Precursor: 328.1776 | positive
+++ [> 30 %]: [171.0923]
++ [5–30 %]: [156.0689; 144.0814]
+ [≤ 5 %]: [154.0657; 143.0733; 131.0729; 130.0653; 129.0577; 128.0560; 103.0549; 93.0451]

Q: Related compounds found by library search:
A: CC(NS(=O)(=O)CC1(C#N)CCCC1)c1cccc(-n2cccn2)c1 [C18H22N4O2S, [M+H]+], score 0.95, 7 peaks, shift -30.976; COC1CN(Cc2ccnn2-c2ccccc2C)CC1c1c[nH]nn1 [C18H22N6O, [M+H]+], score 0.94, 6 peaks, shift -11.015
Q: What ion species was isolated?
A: [M+H]+
Q: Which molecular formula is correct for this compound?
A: C17H21N5O2
Q: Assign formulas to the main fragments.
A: 171.0923 C11H11N2+, 156.0689 C10H8N2+, 103.0549 C8H7+, 93.0451 C5H5N2+
Q: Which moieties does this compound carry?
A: lactam, urea, benzene ring, pyrazole
Q: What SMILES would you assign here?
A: CCN1CN(C(=O)NC(C)c2ccccc2-n2cccn2)CC1=O
Q: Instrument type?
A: Bruker timsTOF Pro 2
Q: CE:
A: 40 eV
Q: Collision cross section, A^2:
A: 180.9
